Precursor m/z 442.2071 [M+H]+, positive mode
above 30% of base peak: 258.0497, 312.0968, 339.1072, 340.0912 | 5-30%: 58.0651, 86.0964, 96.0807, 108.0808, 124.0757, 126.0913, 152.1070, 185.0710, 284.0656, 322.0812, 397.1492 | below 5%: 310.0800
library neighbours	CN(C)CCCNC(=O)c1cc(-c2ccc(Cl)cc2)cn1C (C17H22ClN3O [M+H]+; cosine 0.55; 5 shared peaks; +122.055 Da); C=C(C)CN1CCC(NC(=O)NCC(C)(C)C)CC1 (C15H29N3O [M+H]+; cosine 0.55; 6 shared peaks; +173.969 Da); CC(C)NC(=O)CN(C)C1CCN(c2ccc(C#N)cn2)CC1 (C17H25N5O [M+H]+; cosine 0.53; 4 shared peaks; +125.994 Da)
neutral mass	441.1999
formula	C23H28FN5OS
smiles	CN(C)CCCNC(=O)C1CCN(c2nc3ccc(-c4ccccc4F)nc3s2)CC1
name	N-[3-(DIMETHYLAMINO)PROPYL]-1-[5-(2-FLUOROPHENYL)-[1,3]THIAZOLO[5,4-B]PYRIDIN-2-YL]PIPERIDINE-4-CARBOXAMIDE
instrument	Orbitrap ID-X
collision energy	60% (normalized)
